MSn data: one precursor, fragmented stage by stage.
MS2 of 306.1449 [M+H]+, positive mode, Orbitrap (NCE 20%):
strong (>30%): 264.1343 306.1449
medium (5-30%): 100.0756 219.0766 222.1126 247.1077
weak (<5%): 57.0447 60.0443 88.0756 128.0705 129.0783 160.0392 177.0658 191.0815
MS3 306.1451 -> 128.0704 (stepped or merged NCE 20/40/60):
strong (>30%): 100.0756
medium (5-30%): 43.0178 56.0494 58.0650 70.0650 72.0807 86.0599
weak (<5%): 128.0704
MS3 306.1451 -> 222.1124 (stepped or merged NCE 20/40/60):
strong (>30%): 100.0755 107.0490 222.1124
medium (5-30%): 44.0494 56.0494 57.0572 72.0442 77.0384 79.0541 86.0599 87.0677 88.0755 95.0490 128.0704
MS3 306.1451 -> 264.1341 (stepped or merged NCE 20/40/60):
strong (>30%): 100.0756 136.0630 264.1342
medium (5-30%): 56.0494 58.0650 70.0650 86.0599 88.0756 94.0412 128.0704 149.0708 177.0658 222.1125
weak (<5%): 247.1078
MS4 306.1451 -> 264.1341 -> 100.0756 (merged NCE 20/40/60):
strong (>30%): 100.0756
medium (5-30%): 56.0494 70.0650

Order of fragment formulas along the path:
C15H20N3O4+ -(C9H10N2O2)-> C6H10NO2+
C15H20N3O4+ -(C3H4N2O)-> C12H16NO3+
C15H20N3O4+ -(C2H2O)-> C13H18N3O3+ -(C8H8N2O2)-> C5H10NO+
FORMULA	C15H19N3O4
SMILES	c1cc(C=NNC(C)=O)ccc1OCC(=O)N1CCOCC1
